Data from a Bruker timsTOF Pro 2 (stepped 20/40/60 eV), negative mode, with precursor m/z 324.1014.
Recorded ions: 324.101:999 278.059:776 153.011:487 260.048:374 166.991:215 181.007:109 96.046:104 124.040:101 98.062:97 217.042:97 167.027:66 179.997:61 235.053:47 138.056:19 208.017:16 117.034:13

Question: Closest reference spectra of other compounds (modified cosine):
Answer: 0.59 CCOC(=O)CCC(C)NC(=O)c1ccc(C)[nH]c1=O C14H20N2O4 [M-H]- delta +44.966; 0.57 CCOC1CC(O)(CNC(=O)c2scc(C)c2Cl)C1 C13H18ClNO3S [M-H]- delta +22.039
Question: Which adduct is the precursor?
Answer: [M-H]-
Question: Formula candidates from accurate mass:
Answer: C16H20ClNO4 (+1.8 ppm), C15H20NO5P (+2.4 ppm), C8H18F3N3O7 (-3.1 ppm), C15H15N7S (-7.0 ppm), C13H24ClNO4S (-8.6 ppm); 55 CHNOPSFCl formulas within 10 ppm
Question: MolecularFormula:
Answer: C16H20ClNO4
Question: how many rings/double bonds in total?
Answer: 7
Question: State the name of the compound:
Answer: 5-chloro-N-[(3-ethoxy-1-hydroxycyclobutyl)methyl]-2,3-dihydro-1-benzofuran-3-carboxamide
Question: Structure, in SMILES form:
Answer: CCOC1CC(O)(CNC(=O)C2COc3ccc(Cl)cc32)C1
